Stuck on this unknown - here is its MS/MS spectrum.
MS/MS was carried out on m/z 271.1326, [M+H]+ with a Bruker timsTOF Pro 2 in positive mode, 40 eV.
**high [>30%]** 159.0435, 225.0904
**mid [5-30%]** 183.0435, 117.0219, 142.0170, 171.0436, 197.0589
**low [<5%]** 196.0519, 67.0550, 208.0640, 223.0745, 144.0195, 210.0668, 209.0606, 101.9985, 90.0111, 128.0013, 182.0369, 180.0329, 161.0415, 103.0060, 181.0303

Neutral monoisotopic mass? 270.1247
Composition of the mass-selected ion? C12H20ClN4O+
Dominant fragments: 225.0904 C10H14ClN4+, 208.0640 C10H11ClN3+, 197.0589 C8H10ClN4+, 183.0435 C7H8ClN4+, 171.0436 C6H8ClN4+, 159.0435 C5H8ClN4+, 142.0170 C5H5ClN3+, 67.0550 C5H7+
Which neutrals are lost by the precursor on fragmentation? C2H6O (ethanol) to 225.0904
Which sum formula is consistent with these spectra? C12H19ClN4O
Anyone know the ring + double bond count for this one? 5
Which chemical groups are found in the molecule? aniline nitrogen, pyrimidine, aryl chloride
Resolved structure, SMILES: CCOC1CCCC1Nc1ncc(Cl)c(NC)n1
